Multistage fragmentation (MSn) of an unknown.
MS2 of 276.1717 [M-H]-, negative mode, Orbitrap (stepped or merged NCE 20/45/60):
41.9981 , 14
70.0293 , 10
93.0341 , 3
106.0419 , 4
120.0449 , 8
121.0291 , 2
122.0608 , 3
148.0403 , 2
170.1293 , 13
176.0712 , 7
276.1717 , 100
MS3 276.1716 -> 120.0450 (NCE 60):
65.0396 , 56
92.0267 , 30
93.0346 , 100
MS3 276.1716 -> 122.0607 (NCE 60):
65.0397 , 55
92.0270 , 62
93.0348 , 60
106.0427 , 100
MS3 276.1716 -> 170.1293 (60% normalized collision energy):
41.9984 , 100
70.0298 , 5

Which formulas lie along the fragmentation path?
C15H22N3O2- -(C8H16N2O)-> C7H6NO-
C15H22N3O2- -(C8H14N2O)-> C7H8NO-
C15H22N3O2- -(C7H6O)-> C8H16N3O-
Question: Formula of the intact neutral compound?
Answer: C15H23N3O2
Question: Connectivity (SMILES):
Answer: CC(C(=O)NCc1cccc(O)c1)N1CCN(C)CC1
